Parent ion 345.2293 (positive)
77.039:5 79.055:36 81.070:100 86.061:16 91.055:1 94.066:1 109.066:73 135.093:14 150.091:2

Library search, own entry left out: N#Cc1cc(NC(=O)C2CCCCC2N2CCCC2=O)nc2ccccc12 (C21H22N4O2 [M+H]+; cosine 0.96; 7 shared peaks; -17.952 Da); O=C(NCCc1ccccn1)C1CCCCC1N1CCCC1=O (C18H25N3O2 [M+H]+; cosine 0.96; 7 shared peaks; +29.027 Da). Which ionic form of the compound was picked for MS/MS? [M+H]+. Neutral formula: C19H28N4O2. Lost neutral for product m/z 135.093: C11H18N2O2. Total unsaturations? 8. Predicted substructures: amide; lactam; pyrazole. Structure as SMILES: C1CCCC(C(=O)NCc2cc(C3CC3)n(C)n2)C1N1CCCC1=O. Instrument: Bruker timsTOF Pro 2. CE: 60 eV. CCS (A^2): 182.2.
